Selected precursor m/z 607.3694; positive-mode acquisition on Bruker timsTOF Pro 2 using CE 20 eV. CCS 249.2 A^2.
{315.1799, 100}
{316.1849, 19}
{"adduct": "[2M+Na]+", "formula": "C15H24N4O2"}
